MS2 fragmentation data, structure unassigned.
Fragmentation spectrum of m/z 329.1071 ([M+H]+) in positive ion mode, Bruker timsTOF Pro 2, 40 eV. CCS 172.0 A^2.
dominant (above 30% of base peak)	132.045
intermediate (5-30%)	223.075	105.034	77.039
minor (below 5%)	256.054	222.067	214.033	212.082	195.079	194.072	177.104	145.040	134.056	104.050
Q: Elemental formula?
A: C16H16N4O2S
Q: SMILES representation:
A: CN(C)C(=O)c1ccccc1NCc1nc(-c2cccs2)no1
